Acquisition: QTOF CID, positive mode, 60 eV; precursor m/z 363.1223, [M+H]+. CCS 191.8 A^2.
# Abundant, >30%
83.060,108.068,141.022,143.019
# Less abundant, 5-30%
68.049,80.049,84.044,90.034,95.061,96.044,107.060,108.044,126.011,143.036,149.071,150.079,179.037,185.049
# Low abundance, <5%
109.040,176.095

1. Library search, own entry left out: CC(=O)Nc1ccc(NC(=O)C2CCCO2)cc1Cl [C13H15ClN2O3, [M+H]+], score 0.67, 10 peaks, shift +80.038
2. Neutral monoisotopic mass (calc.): 362.1146
3. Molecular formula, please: C17H19ClN4O3
4. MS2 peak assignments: 141.022 C6H6ClN2+, 108.068 C6H8N2+, 108.044 C6H6NO+, 107.060 C6H7N2+, 83.060 C4H7N2+
5. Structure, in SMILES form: CC(=O)Nc1ccc(NC(=O)CCCc2nc(C3CC3)no2)cc1Cl
